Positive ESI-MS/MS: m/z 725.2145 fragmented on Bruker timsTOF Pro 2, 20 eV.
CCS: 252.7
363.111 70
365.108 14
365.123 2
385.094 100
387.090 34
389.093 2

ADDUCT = [2M+H]+
FORMULA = C18H19ClN2O4
FRAGMENTS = 363.111 C18H20ClN2O4+
